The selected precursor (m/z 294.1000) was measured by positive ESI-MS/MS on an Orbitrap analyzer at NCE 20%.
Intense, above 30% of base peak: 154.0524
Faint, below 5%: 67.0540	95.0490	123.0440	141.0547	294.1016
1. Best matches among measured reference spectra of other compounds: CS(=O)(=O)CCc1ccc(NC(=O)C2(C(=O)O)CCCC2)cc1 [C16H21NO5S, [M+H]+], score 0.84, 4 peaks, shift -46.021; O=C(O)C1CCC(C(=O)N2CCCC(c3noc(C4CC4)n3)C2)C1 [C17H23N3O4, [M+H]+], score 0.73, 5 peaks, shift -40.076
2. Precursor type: [M+H]+
3. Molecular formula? C12H12FN5O3
4. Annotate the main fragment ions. 154.0524 C5H5FN5+, 141.0547 C7H9O3+, 123.0440 C7H7O2+
5. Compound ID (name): Islatravir
6. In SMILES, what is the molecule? C#CC1(CO)OC(n2cnc3c(N)nc(F)nc32)CC1O
